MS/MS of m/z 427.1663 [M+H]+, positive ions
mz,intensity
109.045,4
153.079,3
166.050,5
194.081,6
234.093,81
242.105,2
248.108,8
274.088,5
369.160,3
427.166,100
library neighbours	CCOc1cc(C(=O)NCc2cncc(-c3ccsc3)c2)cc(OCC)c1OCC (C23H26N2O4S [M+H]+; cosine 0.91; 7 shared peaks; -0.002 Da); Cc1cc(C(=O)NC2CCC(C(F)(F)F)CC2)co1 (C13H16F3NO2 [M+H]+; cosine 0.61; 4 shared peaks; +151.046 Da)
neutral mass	426.1591
formula	C23H23FN2O5
smiles	COc1ccc(NC(=O)Cn2cc(OCc3ccccc3F)c(=O)cc2C)c(OC)c1
instrument	Orbitrap ID-X
collision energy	NCE 20%
